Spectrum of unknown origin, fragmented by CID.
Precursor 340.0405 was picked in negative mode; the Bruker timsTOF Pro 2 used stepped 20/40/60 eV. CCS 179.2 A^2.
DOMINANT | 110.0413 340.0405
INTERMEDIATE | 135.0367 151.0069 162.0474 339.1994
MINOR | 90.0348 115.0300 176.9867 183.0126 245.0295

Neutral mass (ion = [M-H]-): 340.0405 + 1.0073 = 341.0478 Da.
How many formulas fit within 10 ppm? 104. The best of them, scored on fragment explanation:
C16H9ClFN5O -0.6 ppm, 95%
C9H8F5N7S -1.3 ppm, 95%
C8H11Cl2F2N9 -1.4 ppm, 95%
C16H11N3O4S +2.2 ppm, 95%
C11H9ClF5N5 +3.3 ppm, 95%
Fragment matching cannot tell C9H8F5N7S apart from C16H9ClFN5O; the correct formula is C16H9ClFN5O (-0.6 ppm, RDBE 14).
My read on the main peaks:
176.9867 C8H2ClN2O-, loss of C8H6FN3
162.0474 C8H5FN3-, loss of C8H3ClN2O
151.0069 C7H4ClN2-, loss of C9H4FN3O
115.0300 C7H3N2-, loss of C9H5ClFN3O
Correct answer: N#Cc1ccc(NC(=O)c2cnn(-c3ccc(F)cc3)n2)cc1Cl with formula C16H9ClFN5O
